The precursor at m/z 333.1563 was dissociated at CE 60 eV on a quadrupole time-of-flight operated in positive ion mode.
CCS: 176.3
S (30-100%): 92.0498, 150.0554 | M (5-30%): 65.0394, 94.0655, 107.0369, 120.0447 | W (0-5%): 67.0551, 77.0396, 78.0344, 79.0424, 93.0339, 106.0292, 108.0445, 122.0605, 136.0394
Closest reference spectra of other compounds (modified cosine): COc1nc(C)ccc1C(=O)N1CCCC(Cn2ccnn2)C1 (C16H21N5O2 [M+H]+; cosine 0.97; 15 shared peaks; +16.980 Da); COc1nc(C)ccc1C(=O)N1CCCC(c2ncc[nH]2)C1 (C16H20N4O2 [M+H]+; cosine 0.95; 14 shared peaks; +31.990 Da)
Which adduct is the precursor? [M+H]+
Which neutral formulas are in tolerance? C16H20N4O4 (+1.7 ppm), C15H25ClN2O4 (-3.8 ppm), C15H24O8 (+5.7 ppm); 49 CHNOPSFCl formulas within 10 ppm
Which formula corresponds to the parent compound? C16H20N4O4
Which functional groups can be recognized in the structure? amide, methoxy, pyridine, morpholine
Propose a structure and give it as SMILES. COc1nc(C)ccc1C(=O)N1CC(C)OC(c2nc(C)no2)C1
